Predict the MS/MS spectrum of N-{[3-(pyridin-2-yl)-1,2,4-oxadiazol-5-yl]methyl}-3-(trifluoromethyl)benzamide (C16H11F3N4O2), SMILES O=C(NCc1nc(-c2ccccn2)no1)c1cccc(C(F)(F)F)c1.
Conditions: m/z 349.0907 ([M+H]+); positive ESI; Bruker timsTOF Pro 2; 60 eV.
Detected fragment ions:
+++ (over 30%)	145.026
++ (5 to 30%)	78.034	173.021
+ (up to 5%)	95.029	105.045	125.020
Ion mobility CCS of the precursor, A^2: 183.8
